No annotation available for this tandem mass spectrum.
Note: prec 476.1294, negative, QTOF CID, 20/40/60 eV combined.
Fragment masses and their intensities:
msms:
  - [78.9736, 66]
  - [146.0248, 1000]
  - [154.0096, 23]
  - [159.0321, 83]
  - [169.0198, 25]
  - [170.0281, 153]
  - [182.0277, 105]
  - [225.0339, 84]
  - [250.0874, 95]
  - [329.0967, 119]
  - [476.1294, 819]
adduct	[M-H]-
neutral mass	477.1358
precursor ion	C25H22N3O5S-
fragments	329.0967 C17H17N2O3S-; 250.0874 C16H12NO2-; 182.0277 C8H8NO2S-; 170.0281 C7H8NO2S-; 146.0248 C8H4NO2-
formula	C25H23N3O5S
rdbe	16
groups	amide, imide, sulfonamide, benzene ring
smiles	NS(=O)(=O)c1ccc(CCNC(=O)C(Cc2ccccc2)N2C(=O)c3ccccc3C2=O)cc1
